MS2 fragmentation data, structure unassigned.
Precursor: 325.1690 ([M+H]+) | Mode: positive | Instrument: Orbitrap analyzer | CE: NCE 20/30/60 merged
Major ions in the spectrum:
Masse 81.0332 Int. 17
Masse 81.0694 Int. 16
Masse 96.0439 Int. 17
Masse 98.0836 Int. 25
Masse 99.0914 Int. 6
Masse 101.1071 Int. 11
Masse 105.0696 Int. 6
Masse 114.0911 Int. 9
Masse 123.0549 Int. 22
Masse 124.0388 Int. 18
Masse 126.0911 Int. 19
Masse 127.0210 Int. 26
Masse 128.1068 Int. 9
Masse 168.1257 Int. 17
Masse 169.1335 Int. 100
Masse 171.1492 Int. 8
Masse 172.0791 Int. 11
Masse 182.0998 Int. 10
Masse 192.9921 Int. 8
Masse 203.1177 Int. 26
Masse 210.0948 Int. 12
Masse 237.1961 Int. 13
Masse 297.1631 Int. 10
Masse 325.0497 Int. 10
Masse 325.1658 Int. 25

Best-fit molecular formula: C15H24N4O2S
Proposed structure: C1CC(N2CCCN(C(=O)c3snnc3CCC)CC2)CO1
